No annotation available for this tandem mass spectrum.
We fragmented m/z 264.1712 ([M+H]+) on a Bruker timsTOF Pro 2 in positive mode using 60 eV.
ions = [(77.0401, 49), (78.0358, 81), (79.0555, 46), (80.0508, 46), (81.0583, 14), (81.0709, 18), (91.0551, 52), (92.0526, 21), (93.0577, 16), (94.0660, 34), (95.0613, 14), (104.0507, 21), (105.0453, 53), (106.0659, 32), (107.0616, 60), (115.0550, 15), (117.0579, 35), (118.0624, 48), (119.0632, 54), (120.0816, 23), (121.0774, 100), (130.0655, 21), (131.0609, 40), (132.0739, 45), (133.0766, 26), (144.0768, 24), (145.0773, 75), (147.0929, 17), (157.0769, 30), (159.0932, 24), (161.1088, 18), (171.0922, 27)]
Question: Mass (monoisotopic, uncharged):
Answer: 263.1634
Question: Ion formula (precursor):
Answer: C14H22N3O2+
Question: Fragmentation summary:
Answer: 145.0773 C9H9N2+; 121.0774 C7H9N2+; 78.0358 C5H4N+
Question: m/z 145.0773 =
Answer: C9H9N2+
Question: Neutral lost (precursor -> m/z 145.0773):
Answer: C5H13NO2
Question: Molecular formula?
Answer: C14H21N3O2
Question: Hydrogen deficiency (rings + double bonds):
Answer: 6
Question: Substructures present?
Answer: amide; methoxy; aniline nitrogen; pyridine
Question: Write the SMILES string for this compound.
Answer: COCC1CCCN(c2ccnc(C(N)=O)c2)CC1
